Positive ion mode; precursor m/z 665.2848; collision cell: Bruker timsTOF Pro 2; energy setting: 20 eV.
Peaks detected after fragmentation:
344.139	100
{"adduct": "[2M+Na]+", "neutral_mass": "321.1477", "formula": "C19H19N3O2"}
